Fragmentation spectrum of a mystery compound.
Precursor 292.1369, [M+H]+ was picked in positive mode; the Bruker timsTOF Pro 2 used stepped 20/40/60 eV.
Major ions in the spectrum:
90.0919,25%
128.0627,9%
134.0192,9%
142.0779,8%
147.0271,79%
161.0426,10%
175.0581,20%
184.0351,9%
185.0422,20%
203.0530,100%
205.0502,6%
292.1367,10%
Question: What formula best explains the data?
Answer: C16H21NO2S
Question: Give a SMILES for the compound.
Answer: CC(C)(CO)NC(=O)CCCc1csc2ccccc12
